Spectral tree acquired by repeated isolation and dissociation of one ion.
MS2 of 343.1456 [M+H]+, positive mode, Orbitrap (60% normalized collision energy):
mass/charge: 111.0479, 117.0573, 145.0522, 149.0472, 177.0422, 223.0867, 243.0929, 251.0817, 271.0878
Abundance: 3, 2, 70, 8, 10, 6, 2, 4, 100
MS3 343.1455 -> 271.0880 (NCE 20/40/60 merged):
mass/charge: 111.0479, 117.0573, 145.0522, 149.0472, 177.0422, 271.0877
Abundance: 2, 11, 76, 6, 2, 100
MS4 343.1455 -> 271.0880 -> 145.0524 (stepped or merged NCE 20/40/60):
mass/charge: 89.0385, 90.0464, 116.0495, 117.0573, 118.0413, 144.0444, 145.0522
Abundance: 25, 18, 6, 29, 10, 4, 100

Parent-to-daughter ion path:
C19H20FN2O3+ -(C4H8O)-> C15H12FN2O2+ -(C6H5FNO)-> C9H7NO+
Elemental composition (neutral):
C19H19FN2O3
Which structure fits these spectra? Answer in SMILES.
CC(C)(O)COc1ccc2c(Oc3ccc(N)cc3F)ccnc2c1
Known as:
1-((4-(4-amino-2-fluorophenoxy)quinolin-7-yl)oxy)-2-methylpropan-2-ol
